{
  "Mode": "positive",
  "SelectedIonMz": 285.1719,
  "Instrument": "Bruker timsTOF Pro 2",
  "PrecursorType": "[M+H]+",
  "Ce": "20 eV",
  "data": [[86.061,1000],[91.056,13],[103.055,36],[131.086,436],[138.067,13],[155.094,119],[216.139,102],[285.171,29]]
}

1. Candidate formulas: C13H21FN4O2 (-0.8 ppm), C16H20N4O (+3.2 ppm), C8H24N6O3S (+5.5 ppm); 16 CHNOPSFCl formulas within 10 ppm
2. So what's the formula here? C16H20N4O
3. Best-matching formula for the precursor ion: C16H21N4O+
4. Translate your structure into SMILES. O=C(CCCn1cncn1)NC1(c2ccccc2)CCC1
